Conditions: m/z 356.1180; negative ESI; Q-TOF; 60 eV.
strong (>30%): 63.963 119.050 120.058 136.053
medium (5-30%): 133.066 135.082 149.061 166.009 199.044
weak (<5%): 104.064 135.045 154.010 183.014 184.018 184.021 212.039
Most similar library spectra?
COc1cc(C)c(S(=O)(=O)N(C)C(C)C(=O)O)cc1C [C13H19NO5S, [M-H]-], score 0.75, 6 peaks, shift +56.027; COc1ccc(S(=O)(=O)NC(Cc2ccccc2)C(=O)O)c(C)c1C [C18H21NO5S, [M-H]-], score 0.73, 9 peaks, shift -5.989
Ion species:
[M-H]-
Formula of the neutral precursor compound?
C16H23NO6S
Give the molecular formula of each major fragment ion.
120.058 C8H8O-, 119.050 C8H7O-, 63.963 O2S-
Give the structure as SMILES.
c1(OC)ccc(S(=O)(=O)N2CCCC2(COC)C(=O)O)c(C)c1C
